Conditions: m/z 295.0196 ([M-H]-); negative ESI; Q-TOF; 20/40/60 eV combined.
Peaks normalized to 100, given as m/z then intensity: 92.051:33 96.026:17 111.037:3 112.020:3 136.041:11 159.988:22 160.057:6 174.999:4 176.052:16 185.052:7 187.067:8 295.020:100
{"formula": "C12H9FN2O4S", "groups": "carboxylic acid, aniline nitrogen, sulfonamide, benzene ring, pyridine, aryl fluoride", "smiles": "O=C(O)c1cccc(NS(=O)(=O)c2cncc(F)c2)c1"}
